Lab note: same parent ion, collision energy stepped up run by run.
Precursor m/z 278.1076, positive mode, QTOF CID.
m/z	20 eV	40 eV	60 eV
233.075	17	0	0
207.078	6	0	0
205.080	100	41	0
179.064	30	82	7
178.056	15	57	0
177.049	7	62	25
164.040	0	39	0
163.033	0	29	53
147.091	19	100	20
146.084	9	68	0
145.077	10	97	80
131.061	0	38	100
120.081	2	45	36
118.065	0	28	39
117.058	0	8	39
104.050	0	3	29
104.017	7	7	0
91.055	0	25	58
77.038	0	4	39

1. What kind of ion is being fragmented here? [M+H]+
2. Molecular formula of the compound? C12H15N5OS
3. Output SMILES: Cc1ccc(-n2nnnc2SC(C)C(N)=O)c(C)c1
